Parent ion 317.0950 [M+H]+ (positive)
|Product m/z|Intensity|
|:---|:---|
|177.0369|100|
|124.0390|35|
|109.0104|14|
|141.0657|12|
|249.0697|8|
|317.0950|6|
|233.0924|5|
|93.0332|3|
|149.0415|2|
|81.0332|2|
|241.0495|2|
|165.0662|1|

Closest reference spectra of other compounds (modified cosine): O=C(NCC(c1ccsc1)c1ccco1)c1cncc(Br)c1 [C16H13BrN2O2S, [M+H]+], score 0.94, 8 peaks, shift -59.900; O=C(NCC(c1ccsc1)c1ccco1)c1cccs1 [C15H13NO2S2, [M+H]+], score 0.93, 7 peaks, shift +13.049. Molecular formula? C16H16N2O3S. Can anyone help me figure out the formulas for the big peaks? 249.0697 C12H13N2O2S+; 233.0924 C12H13N2O3+; 177.0369 C10H9OS+; 141.0657 C6H9N2O2+; 124.0390 C6H6NO2+; 109.0104 C6H5S+. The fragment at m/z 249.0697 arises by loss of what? C4H4O. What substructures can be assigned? amide, furan, thiophene. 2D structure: c1csc(C(CNC(=O)c2c(C)noc2C)c2ccco2)c1. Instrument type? Orbitrap ID-X. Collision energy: 20% (normalized).
